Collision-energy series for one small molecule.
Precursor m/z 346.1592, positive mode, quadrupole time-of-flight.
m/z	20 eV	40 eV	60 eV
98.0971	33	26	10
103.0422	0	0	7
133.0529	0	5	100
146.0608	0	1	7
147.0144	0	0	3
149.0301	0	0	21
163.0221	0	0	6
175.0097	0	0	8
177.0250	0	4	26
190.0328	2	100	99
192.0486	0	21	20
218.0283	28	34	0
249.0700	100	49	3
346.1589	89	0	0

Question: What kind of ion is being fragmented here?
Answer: [M+H]+
Question: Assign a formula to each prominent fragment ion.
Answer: 249.0700 C12H13N2O2S+; 218.0283 C11H8NO2S+; 192.0486 C10H10NOS+; 190.0328 C10H8NOS+; 177.0250 C9H7NOS+; 149.0301 C8H7NS+; 98.0971 C6H12N+
Question: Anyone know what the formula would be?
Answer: C18H23N3O2S
Question: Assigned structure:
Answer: COc1ccc(-c2ncc(C(=O)N(C)C3CCNCC3C)s2)cc1
